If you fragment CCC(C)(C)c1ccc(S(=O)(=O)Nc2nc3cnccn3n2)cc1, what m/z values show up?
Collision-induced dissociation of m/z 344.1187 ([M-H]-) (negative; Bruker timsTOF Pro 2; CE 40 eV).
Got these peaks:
abundant, over 30%: [211.080 314.072 344.120]
less abundant, 5 to 30%: [147.118]
low abundance, up to 5%: [163.112 181.033 300.057]
